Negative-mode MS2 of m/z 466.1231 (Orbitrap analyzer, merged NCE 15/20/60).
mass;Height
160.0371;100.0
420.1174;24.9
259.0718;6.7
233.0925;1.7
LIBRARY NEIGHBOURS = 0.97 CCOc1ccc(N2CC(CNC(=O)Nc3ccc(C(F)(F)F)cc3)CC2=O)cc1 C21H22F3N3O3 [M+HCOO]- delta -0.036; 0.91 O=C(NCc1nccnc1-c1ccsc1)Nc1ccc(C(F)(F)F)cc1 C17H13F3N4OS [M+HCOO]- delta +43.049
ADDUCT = [M+HCOO]-
FORMULA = C20H18F3N3O4
RDBE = 12
SMILES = O=C1CC(CNC(=O)Nc2cccc(C(F)(F)F)c2)CN1c1ccc2c(c1)OCO2
